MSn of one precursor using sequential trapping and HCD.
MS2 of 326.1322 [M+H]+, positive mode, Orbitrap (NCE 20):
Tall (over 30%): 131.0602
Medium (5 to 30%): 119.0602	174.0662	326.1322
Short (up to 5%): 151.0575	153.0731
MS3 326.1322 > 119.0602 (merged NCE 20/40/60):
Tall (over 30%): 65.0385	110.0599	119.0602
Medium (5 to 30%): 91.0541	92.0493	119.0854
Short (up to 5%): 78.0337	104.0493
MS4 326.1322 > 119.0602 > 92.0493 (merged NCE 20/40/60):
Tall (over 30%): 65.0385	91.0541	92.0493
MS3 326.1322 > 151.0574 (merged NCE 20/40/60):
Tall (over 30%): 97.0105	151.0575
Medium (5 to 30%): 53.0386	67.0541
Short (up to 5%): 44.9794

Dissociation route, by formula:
C18H20N3OS+ -(C11H13NOS)-> C7H7N2+ -(CHN)-> C6H6N+
C18H20N3OS+ -(C9H9N3O)-> C9H11S+
{"formula": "C18H19N3OS", "smiles": "s1cccc1C1(C(=O)NCc2cnn3ccccc23)CCCC1"}
